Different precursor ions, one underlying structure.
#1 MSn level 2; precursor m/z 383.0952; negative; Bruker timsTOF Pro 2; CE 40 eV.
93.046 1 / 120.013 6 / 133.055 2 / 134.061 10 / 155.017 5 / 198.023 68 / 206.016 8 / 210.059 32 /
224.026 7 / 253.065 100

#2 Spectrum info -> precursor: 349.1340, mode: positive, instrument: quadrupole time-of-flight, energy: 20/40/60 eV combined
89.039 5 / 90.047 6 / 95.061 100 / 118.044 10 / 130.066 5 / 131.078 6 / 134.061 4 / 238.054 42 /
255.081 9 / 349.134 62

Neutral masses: 348.1258 from 383.0952 as [M+Cl]-, 348.1267 from 349.1340 as [M+H]+.
- Write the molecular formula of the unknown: C16H20N4O3S
- Annotate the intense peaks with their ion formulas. from the [M+H]+ precursor, 255.081 C11H15N2O3S+; 238.054 C11H12NO3S+; 130.066 C9H8N+; 95.061 C5H7N2+; 90.047 C7H6+
- Any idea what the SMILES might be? Cc1ccc(S(=O)(=O)NC2CC2)cc1C(=O)NC(C)c1ncc[nH]1
